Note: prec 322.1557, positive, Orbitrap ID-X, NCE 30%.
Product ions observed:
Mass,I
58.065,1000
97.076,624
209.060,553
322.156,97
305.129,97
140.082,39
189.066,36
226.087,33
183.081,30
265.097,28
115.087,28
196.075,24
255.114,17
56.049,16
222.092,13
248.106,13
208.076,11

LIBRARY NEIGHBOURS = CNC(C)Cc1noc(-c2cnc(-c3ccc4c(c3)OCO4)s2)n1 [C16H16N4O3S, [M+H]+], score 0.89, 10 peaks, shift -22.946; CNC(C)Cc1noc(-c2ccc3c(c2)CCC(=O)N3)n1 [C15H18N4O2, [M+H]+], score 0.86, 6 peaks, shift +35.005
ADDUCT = [M+H]+
FORMULA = C19H19N3O2
FRAGMENTS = 305.129 C19H17N2O2+; 183.081 C13H11O+; 140.082 C6H10N3O+; 58.065 C3H8N+
SMILES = CNC(C)Cc1noc(-c2oc3c(ccc4ccccc43)c2C)n1
